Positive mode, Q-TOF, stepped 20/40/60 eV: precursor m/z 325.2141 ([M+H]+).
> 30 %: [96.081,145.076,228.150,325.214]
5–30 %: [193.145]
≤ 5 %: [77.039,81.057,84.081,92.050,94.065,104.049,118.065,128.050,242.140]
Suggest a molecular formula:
C18H24N6
Elucidated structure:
N1(Cc2nc3ccccc3n2C)CCCC1Cn1nc(C)nc1C
